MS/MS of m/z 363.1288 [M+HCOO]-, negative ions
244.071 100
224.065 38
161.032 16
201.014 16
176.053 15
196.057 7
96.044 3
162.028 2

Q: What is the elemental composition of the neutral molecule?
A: C13H17F3N4O2
Q: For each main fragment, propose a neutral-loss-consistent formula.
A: 244.071 C10H9F3N3O-, 224.065 C10H8F2N3O-
Q: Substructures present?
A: amide; alcohol; piperidine; trifluoromethyl
Q: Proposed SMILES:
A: CNC(=O)CC1(O)CCCN(c2ccc(C(F)(F)F)nn2)C1
Q: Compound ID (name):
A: 2-{3-hydroxy-1-[6-(trifluoromethyl)pyridazin-3-yl]piperidin-3-yl}-N-methylacetamide
Q: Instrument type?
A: Bruker timsTOF Pro 2
Q: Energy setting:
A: 40 eV
Q: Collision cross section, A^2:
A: 177.3
